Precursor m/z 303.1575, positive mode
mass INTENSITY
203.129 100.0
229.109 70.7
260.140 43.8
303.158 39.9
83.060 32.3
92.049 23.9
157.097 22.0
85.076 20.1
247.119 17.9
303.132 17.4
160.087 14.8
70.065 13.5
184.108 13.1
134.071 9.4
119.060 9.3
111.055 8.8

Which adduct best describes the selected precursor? [M+H]+
Identify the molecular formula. C14H18N6O2
Top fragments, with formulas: 157.097 C7H13N2O2+, 111.055 C5H7N2O+, 85.076 C4H9N2+, 83.060 C4H7N2+, 70.065 C4H8N+
Output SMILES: CCOC(=O)N1CCN(c2nnnn2-c2ccccc2)CC1
MS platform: Orbitrap ID-X
Which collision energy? NCE 20
